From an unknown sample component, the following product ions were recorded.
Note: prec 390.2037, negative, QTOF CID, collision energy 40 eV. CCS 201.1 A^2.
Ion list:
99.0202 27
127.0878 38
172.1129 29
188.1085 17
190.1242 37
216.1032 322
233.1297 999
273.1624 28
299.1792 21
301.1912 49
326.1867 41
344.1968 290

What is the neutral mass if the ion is [M+HCOO]-? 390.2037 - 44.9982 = 345.2055 Da.
Accurate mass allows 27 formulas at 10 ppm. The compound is C19H27N3O3 (+0.7 ppm, 8 rings plus double bonds).
Formulas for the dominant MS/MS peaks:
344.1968 C19H26N3O3-, loss of formic acid from the adduct (CH2O2)
326.1867 C19H24N3O2-, loss of CH4O3
301.1912 C18H25N2O2-, loss of C2H3NO3
233.1297 C13H17N2O2-, loss of C7H11NO3
216.1032 C13H14NO2-, loss of C7H14N2O3
190.1242 C12H16NO-, loss of C8H12N2O4
127.0878 C6H11N2O-, loss of C14H17NO4
Substructure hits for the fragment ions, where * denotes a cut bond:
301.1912 *C1CN(C(=O)CNC(=O)c2ccc(C(C)(C)C)cc2)CC1C
233.1297 *N(*)C(=O)CNC(=O)c1ccc(C(C)(C)C)cc1
216.1032 *C(=O)CNC(=O)c1ccc(C(C)(C)C)cc1
190.1242 *CNC(=O)c1ccc(C(C)(C)C)cc1
Pretty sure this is (3S,4S)-1-{2-[(4-tert-butylphenyl)formamido]acetyl}-4-methylpyrrolidine-3-carboxamide, C19H27N3O3, SMILES C1(C(N)=O)CN(C(=O)CNC(=O)c2ccc(C(C)(C)C)cc2)CC1C.
